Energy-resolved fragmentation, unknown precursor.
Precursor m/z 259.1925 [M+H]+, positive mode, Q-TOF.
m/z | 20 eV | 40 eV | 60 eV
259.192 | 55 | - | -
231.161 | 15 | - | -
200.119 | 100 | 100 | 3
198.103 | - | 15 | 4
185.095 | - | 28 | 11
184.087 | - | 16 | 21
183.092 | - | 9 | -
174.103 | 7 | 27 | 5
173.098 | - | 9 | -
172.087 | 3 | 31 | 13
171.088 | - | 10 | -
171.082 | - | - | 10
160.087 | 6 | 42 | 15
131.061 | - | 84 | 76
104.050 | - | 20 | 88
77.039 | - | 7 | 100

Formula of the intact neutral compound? C15H22N4. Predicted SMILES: CCN(C)C1CCN(c2cc(C)nc(C)c2C#N)C1.
